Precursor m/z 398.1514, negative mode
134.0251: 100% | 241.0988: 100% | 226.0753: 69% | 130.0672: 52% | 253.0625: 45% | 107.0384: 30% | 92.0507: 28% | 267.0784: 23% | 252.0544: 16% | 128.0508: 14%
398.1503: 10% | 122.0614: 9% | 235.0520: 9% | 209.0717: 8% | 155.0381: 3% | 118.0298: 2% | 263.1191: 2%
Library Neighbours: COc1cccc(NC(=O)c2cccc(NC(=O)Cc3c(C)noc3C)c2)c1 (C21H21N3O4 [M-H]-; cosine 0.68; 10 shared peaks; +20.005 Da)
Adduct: [M-H]-
Neutral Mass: 399.1583
Formula: C24H21N3O3
Name: 4-[2-(1H-indol-3-yl)acetamido]-N-(2-methoxyphenyl)benzamide
Smiles: COc1ccccc1NC(=O)c1ccc(NC(=O)Cc2c[nH]c3ccccc23)cc1
Instrument: Bruker timsTOF Pro 2
Collision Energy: 40 eV
Ccs: 210.0
